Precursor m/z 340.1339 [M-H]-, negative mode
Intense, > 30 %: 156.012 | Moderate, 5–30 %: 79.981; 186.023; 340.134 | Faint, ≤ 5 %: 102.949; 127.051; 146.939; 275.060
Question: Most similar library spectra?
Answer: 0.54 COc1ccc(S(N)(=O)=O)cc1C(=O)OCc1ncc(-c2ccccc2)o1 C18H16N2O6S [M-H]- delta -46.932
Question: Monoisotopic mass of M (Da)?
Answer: 341.1409
Question: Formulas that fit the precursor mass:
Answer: C15H23N3O4S (+0.7 ppm), C13H25F2N3OS2 (+1.4 ppm), C10H21ClF5N5 (+1.8 ppm), C12H21F6NO3 (-4.1 ppm), C14H28ClNO4S (-4.6 ppm); 29 CHNOPSFCl formulas within 5 ppm
Question: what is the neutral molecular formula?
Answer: C15H23N3O4S
Question: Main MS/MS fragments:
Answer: 186.023 C7H8NO3S-, 156.012 C6H6NO2S-, 79.981 H2NO2S-
Question: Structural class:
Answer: Benzene and substituted derivatives / Benzenesulfonamides
Question: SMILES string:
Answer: CCN1CCCC1CNC(=O)c1cc(S(N)(=O)=O)ccc1OC
Question: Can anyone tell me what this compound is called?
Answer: Levosulpiride
Question: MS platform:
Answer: Orbitrap ID-X
Question: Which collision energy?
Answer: NCE 30%
